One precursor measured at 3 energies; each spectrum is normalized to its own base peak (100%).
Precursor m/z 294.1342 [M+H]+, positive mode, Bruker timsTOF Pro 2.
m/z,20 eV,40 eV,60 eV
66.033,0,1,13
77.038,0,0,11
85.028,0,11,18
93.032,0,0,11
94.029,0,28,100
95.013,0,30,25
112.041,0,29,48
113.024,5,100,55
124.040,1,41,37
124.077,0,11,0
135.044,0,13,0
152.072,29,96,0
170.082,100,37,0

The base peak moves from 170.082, C8H12NO3+, at the lowest energy to 94.029, C5H4NO+, at the highest.
1. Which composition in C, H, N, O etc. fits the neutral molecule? C15H19NO5
2. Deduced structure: COc1cccc(OC(C)CNC(=O)C2CC2C(=O)O)c1
